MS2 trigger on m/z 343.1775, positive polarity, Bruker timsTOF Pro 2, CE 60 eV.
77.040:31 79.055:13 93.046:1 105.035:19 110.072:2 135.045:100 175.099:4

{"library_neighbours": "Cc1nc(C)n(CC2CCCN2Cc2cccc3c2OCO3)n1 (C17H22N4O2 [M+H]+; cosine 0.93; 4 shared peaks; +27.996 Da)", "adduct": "[M+H]+", "neutral_mass": "342.1692", "formula": "C18H22N4O3", "diagnostic_ions": "77.040 = phenyl", "smiles": "COC1CC(c2nc(C3CC3)n[nH]2)N(Cc2cccc3c2OCO3)C1"}
